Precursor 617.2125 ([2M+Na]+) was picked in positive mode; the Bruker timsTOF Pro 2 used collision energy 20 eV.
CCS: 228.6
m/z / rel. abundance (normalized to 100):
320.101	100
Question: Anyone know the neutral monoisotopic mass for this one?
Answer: 297.1113
Question: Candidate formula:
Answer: C16H15N3O3
